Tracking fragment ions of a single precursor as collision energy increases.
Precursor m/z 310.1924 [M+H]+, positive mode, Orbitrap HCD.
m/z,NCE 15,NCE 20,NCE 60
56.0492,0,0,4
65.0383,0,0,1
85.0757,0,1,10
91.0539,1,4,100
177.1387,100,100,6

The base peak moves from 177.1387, C11H17N2+, at the lowest energy to 91.0539, C7H7+, at the highest.
What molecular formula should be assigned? C19H23N3O
Report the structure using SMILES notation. Cc1cccc(NC(=O)N2CCN(Cc3ccccc3)CC2)c1
